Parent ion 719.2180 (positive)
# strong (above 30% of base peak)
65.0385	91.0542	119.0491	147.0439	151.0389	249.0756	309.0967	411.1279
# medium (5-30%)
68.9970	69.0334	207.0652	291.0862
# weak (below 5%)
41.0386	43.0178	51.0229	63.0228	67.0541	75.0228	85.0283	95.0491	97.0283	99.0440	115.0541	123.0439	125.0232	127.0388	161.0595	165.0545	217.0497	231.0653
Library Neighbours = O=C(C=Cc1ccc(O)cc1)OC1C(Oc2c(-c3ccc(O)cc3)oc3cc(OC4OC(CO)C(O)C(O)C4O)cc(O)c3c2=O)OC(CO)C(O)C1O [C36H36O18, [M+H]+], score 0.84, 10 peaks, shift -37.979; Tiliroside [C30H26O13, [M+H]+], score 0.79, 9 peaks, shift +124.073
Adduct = [M+H]+
Formula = C34H38O17
Fragments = 411.1279 C19H23O10+, 309.0967 C15H17O7+, 249.0756 C13H13O5+, 147.0439 C9H7O2+, 119.0491 C8H7O+
Smiles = O(c1cc(C)c(-c2cc(OC)cc(=O)o2)c(OC2OC(CO)C(O)C(O)C2OC(=O)C=Cc2ccc(O)cc2)c1)C1OC(CO)C(O)C(O)C1O
Name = Aloenin B
Main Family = Asphodelaceae
Instrument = Orbitrap ID-X, MSn scans merged into one pseudo-MS2
Collision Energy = stepped or merged NCE 15/20/40/60
